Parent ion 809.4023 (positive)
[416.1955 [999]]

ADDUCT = [2M+Na]+
NEUTRAL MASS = 393.2052
FORMULA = C23H27N3O3
FRAGMENTS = 416.1955 C23H27N3NaO3+
INSTRUMENT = Bruker timsTOF Pro 2
COLLISION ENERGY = stepped 20/40/60 eV
CCS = 282.9
